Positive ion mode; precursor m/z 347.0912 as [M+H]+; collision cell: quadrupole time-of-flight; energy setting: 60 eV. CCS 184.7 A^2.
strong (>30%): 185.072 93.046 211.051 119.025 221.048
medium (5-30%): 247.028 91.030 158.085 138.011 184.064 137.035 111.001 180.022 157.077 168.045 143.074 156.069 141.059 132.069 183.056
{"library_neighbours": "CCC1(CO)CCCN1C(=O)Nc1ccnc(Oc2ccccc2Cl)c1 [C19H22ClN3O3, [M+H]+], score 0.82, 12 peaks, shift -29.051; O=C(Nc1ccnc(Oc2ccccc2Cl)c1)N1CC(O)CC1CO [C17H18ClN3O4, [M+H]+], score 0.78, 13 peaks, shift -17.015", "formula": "C16H15ClN4O3", "smiles": "O=C1CC(NC(=O)Nc2ccnc(Oc3ccccc3Cl)c2)CN1"}
